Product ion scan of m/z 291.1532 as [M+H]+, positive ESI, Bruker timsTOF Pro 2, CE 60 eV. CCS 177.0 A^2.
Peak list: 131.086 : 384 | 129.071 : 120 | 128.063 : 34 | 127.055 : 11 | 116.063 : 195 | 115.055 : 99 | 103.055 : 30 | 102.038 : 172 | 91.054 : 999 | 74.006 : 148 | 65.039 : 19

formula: C16H22N2OS
smiles: CC1CC(NC(=O)CC2CSCCN2)c2ccccc21
name: N-(3-methyl-2,3-dihydro-1H-inden-1-yl)-2-(thiomorpholin-3-yl)acetamide
